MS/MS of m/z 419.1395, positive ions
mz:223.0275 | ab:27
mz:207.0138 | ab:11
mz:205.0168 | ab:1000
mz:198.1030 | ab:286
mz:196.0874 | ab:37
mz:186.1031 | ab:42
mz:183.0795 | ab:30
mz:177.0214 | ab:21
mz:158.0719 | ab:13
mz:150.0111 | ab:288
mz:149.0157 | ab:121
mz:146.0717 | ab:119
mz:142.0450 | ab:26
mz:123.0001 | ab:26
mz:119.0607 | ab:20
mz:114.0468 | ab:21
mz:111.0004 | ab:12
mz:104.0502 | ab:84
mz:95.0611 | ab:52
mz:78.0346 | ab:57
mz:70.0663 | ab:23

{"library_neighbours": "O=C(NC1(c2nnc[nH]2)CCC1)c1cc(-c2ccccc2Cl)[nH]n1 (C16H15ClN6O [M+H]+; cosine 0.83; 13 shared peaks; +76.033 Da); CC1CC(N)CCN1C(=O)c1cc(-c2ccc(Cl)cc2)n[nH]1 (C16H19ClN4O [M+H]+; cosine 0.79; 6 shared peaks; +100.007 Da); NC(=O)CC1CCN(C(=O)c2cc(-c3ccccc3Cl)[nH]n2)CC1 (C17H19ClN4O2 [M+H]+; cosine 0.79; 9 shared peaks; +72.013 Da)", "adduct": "[M+H]+", "candidate_formulas": "C17H27N2O6PS (-1.2 ppm), C22H19ClN6O (+3.2 ppm), C19H22F4N2O2S (-3.8 ppm), C20H23N2O6P (+6.8 ppm), C17H22N8OS2 (-8.6 ppm); 205 CHNOPSFCl formulas within 10 ppm", "formula": "C22H19ClN6O", "fragments": "205.0168 C10H6ClN2O+, 198.1030 C12H12N3+, 146.0717 C8H8N3+", "name": "5-{1-[5-(2-chlorophenyl)-1H-pyrazole-3-carbonyl]pyrrolidin-2-yl}-3-phenyl-1H-1,2,4-triazole", "smiles": "[nH]1nc(-c2ccccc2)nc1C1CCCN1C(=O)c1cc(-c2ccccc2Cl)[nH]n1", "instrument": "Bruker timsTOF Pro 2", "collision_energy": "60 eV", "ccs": "206.0"}
